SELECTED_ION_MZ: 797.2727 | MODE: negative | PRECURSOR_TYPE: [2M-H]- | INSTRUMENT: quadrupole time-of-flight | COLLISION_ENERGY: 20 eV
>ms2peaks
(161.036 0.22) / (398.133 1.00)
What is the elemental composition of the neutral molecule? C21H19F2N3O3. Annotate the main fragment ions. 161.036 C8H5N2O2-. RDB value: 13. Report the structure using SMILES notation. O=C(CCn1[nH]c(=O)c2ccccc2c1=O)N(Cc1c(F)cccc1F)C1CC1.
